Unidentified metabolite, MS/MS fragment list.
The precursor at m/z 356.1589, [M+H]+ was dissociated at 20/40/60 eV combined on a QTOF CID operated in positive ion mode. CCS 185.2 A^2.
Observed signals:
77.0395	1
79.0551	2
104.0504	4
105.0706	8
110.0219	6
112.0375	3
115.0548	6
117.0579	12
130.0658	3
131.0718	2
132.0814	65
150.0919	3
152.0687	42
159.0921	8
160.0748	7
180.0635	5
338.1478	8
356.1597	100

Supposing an [M+H]+ ion, M works out to 356.1589 - 1.0073 = 355.1516 Da.
Accurate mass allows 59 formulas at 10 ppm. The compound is C17H20F3N3O2 (+2.4 ppm, 8 rings plus double bonds).
Explaining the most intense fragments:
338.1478 C17H19F3N3O+, loss of water (H2O)
180.0635 C7H9F3NO+, loss of C10H12N2O
160.0748 C10H10NO+, loss of C7H11F3N2O
159.0921 C10H11N2+, loss of C7H10F3NO2
152.0687 C6H9F3N+, loss of C11H12N2O2
117.0579 C5H8FNO+, loss of C12H13F2N2O
110.0219 C3H3F3N+, loss of C14H18N2O2
Final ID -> O=C(NC1CCCN(CC(F)(F)F)C1=O)c1ccc2c(n1)CCCC2 | C17H20F3N3O2
